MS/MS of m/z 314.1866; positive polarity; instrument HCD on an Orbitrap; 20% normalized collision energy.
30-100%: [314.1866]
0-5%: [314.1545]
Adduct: [M+H]+
Formula: C18H23N3O2
